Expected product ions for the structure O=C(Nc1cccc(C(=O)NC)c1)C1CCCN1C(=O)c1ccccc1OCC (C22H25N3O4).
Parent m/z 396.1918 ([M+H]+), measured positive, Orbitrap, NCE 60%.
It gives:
30-100%	121.0651; 121.0290; 149.0603
5-30%	131.0497; 93.0702; 103.0546
0-5%	91.0545; 55.0180; 65.0387; 95.0494
